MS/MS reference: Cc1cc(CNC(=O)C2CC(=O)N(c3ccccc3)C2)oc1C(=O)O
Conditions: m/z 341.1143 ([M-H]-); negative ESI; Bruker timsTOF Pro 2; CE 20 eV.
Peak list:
mass/charge,rel. int.,Annotation
98.0239,21,C4H4NO2-
192.0672,100,C10H10NO3-
203.0838,55,C11H11N2O2-
236.0531,2,
236.0579,6,C11H10NO5-
248.0576,5,C12H10NO5-
CCS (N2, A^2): 191.5
